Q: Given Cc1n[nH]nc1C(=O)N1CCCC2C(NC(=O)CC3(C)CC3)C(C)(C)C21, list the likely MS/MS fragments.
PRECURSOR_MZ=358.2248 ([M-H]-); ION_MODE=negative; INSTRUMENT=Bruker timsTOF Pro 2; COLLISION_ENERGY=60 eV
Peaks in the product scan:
<msms>
  <p mz="66.0345" h="200"/>
  <p mz="82.0405" h="73"/>
  <p mz="94.0289" h="115"/>
  <p mz="109.0278" h="83"/>
  <p mz="122.0612" h="350"/>
  <p mz="136.1132" h="101"/>
  <p mz="150.0676" h="863"/>
  <p mz="191.0942" h="1000"/>
</msms>
Ion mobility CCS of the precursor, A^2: 186.7
